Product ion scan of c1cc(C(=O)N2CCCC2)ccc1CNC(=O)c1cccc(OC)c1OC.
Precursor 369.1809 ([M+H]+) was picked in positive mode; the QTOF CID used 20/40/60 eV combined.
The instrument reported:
369.1817 41 C21H25N2O4+
219.1497 4
188.1078 22 C12H14NO+
165.0555 100 C9H9O3+
160.1129 24 C11H14N+
159.1046 2 C11H13N+
150.0321 5
122.0372 17 C7H6O2+
121.0295 6 C7H5O2+
118.0659 2 C8H8N+
118.0422 4 C8H6O+
91.0549 20 C7H7+
90.0471 3 C7H6+
77.0391 4 C6H5+
CCS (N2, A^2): 199.4
